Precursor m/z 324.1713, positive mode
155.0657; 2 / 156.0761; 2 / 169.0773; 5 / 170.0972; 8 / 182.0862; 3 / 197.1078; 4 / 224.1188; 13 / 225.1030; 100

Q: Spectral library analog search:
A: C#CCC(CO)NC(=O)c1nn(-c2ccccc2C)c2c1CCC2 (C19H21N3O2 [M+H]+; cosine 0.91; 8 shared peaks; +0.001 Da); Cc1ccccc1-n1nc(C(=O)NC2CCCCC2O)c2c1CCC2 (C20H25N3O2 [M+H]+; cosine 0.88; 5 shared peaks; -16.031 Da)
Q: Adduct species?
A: [M+H]+
Q: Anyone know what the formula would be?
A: C19H21N3O2
Q: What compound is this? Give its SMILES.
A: Cc1ccccc1-n1nc(C(=O)N2C3COCC2C3)c2c1CCC2
Q: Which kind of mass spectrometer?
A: Bruker timsTOF Pro 2
Q: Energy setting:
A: 40 eV
Q: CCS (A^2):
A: 177.7
